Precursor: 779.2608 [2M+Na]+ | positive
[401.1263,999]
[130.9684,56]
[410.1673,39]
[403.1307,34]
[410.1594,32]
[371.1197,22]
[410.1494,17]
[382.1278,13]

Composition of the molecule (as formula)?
C17H22N4O4S
Which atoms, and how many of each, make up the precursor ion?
C34H44N8NaO8S2+
Title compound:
4-(2-methyl-1,3-oxazol-4-yl)-N-[3-(3-oxopiperazin-1-yl)propyl]benzene-1-sulfonamide
Give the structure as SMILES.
Cc1nc(-c2ccc(S(=O)(=O)NCCCN3CCNC(=O)C3)cc2)co1
MS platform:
Bruker timsTOF Pro 2
Collision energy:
20/40/60 eV combined
